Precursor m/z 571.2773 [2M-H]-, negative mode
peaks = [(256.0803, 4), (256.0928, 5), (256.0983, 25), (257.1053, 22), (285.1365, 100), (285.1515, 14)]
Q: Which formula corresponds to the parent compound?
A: C15H18N4O2
Q: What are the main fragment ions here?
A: 285.1365 C15H17N4O2-, 257.1053 C13H13N4O2-
Q: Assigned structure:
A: CCOc1cc(C(=O)NCC2CC2c2cccnc2)n[nH]1
Q: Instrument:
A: Bruker timsTOF Pro 2
Q: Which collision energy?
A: 40 eV
